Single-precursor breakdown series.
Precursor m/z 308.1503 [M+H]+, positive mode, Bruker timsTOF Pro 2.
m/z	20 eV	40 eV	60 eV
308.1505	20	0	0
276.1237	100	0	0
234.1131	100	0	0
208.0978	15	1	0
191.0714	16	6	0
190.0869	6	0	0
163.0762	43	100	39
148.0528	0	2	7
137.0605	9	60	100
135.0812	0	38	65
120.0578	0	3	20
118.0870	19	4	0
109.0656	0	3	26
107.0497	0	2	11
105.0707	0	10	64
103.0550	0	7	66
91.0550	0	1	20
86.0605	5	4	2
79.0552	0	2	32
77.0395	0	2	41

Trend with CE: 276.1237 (C15H18NO4+) dominant early, 137.0605 (C8H9O2+) dominant late.
Question: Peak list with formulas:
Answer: 276.1237 C15H18NO4+; 234.1131 C13H16NO3+; 208.0978 C11H14NO3+; 191.0714 C11H11O3+; 163.0762 C10H11O2+; 137.0605 C8H9O2+; 135.0812 C9H11O+; 120.0578 C8H8O+
Question: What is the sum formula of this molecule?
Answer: C16H21NO5
Question: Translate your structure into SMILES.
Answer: COC(=O)CC(C)NC(=O)C1COc2cc(OC)ccc2C1
Question: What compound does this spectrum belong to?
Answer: methyl 3-[(7-methoxy-3,4-dihydro-2H-1-benzopyran-3-yl)formamido]butanoate
